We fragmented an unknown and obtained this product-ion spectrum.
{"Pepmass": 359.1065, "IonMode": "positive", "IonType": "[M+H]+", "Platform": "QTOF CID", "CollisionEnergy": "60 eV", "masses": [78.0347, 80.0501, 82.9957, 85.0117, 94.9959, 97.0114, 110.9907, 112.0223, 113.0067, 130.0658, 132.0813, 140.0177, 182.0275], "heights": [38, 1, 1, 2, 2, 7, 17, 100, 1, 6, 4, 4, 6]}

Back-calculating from [M+H]+, 359.1065 - 1.0073 yields a neutral mass of 358.0992 Da.
118 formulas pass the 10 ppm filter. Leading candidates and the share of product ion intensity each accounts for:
C11H18N8O2S2 -0.5 ppm, 100%
C18H18N2O4S +1.4 ppm, 100%
C15H19FN2O5S -1.8 ppm, 100%
Fragment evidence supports C18H18N2O4S and C11H18N8O2S2 equally; accepted formula C18H18N2O4S at +1.4 ppm with RDBE 11.
Formulas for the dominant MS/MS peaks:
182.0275 C8H8NO2S+, loss of C10H11NO2
130.0658 C9H8N+, loss of C9H11NO4S
112.0223 C5H6NS+, loss of C13H13NO4
110.9907 C5H3OS+, loss of C13H16N2O3
97.0114 C5H5S+, loss of C13H14N2O4
Fragment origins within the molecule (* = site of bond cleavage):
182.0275 *C(=O)c1ccc(CNC(C)=O)s1
130.0658 *C1Cc2ccccc2CN1*
112.0223 *NCc1ccc(*)s1
110.9907 *C(=O)c1ccc(*)s1
Spectrum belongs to 2-[5-(acetamidomethyl)thiophene-2-carbonyl]-1,2,3,4-tetrahydroisoquinoline-3-carboxylic acid (C18H18N2O4S); structure given as CC(=O)NCc1ccc(C(=O)N2Cc3ccccc3CC2C(=O)O)s1.
